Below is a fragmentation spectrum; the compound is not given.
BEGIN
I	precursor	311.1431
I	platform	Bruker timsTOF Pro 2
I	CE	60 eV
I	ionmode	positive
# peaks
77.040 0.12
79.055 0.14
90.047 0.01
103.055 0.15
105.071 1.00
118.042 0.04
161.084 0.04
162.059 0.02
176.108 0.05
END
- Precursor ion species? [M+H]+
- What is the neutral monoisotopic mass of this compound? 310.1351
- formula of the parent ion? C15H23N2O3S+
- MS2 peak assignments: 176.108 C11H14NO+; 105.071 C8H9+; 103.055 C8H7+; 79.055 C6H7+; 77.040 C6H5+
- Formula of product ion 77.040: C6H5+
- How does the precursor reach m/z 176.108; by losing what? C4H9NO2S
- What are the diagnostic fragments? 77.040 = phenyl
- Provide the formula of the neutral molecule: C15H22N2O3S
- Hydrogen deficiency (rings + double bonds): 6
- What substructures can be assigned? amide, sulfone, tertiary amine, benzene ring
- Proposed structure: CC(C(=O)NCCN1CCS(=O)(=O)CC1)c1ccccc1
